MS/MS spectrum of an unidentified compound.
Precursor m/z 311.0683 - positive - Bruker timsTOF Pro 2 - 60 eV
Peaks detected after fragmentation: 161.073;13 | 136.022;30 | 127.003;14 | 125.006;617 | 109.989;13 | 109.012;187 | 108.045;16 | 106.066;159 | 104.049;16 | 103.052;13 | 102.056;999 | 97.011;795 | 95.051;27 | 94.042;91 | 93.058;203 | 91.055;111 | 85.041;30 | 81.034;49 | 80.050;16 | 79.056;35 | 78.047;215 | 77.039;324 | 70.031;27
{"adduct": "[M+H]+", "formula": "C11H13F3N2O3S", "smiles": "C(=O)(NCCN=S(=O)(c1ccccc1)C(F)(F)F)OC"}
